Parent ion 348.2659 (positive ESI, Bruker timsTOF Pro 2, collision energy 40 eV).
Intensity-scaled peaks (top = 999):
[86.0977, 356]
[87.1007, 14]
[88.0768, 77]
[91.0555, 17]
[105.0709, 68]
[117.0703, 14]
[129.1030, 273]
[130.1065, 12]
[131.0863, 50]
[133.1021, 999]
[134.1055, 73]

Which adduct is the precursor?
[M+H]+
Monoisotopic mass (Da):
347.2573
Can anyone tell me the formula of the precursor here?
C20H34N3O2+
Assigned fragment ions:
133.1021 C10H13+, 131.0863 C10H11+, 129.1030 C6H13N2O+, 105.0709 C8H9+, 88.0768 C4H10NO+, 86.0977 C5H12N+
Neutral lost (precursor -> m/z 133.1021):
C10H21N3O2
Provide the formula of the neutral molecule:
C20H33N3O2
What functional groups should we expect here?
tertiary amine, urea, benzene ring, morpholine
Annotated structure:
CCC(C)(CNC(=O)NC(C)c1cc(C)ccc1C)N1CCOCC1
